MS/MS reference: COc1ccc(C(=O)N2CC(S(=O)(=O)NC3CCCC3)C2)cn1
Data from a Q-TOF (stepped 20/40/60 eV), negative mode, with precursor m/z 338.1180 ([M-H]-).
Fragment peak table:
mz = { 76.019, 108.046, 110.097, 147.033, 148.043, 258.126, 274.156, 338.117 };
intensity = { 10, 8, 7, 5, 26, 4, 100, 66 };
ann = ["C5H2N-", "C6H6NO-", "", "C8H5NO2-", "C5H10NO2S-", "", "", "C15H20N3O4S-"]
CCS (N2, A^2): 191.3
